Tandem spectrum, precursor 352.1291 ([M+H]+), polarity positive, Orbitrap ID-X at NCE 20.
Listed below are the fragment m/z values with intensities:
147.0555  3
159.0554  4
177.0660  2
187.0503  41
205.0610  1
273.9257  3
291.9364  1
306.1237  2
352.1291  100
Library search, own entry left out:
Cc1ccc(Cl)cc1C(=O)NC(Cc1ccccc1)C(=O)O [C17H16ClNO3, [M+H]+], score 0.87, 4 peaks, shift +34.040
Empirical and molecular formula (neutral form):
C19H17N3O4
Formula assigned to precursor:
C19H18N3O4+
Predicted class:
Organic acids and derivatives > Carboxylic acids and derivatives > Amino acids, peptides, and analogues
Substructures:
carboxylic acid, amide, benzene ring, pyrimidine
Top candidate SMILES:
O=C(Cn1cnc2ccccc2c1=O)NC(Cc1ccccc1)C(=O)O
